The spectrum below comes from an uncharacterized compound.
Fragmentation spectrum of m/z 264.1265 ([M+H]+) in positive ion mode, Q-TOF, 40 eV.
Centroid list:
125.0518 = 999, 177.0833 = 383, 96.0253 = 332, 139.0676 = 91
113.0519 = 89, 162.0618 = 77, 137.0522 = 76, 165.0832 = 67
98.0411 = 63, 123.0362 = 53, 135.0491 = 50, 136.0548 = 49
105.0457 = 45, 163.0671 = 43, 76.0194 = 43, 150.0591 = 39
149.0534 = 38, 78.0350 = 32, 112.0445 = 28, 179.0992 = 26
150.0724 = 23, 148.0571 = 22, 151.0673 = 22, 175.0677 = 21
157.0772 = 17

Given [M+H]+, one obtains M = 264.1265 - 1.0073 = 263.1192 Da.
How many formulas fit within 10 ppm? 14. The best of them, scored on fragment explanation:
C11H21NO4S +0.4 ppm, 83%
C9H15F2N5O2 -0.6 ppm, 85%
C10H19FN3O2P -2.5 ppm, 72%
C12H14FN5O +3.7 ppm, 94%
C9H18FN5OS -9.1 ppm, 78%
With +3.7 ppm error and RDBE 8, C12H14FN5O fits the fragments better than the alternatives.
Product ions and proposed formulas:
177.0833 C10H10FN2+, loss of C2H5N3O
162.0618 C9H7FN2+, loss of C3H8N3O
139.0676 C7H8FN2+, loss of C5H7N3O
137.0522 C7H6FN2+, loss of C5H9N3O
125.0518 C6H6FN2+, loss of C6H9N3O
113.0519 C5H6FN2+, loss of C7H9N3O
96.0253 C5H3FN+, loss of C7H12N4O
Bond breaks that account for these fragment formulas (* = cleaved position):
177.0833 *CC1(*)CCN(c2ncccc2F)C1
162.0618 *C1(*)CCN(c2ncccc2F)C1
113.0519 *N(*)c1ncccc1F
96.0253 *c1ncccc1F
Record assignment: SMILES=OC1(Cn2ccnn2)CCN(c2ncccc2F)C1; formula=C12H14FN5O
WARNING: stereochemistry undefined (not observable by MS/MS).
